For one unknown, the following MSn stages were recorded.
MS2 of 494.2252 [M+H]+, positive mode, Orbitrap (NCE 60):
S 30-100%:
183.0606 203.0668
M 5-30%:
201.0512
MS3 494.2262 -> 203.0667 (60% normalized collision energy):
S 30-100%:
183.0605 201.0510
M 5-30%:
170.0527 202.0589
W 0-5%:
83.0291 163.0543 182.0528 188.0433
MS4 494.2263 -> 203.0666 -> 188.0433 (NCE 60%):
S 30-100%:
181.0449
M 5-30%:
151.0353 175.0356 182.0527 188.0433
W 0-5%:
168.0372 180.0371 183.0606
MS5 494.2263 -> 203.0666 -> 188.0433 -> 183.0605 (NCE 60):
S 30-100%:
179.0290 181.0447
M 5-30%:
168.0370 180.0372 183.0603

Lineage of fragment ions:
C28H30F2N3O3+ -(C15H21N3O3)-> C13H9F2+ -(CH3)-> C12H6F2+
{"formula": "C28H29F2N3O3", "smiles": "COC(=O)C(Cc1ccccc1)NC(=O)N1CCN(C(c2ccc(F)cc2)c2ccc(F)cc2)CC1"}
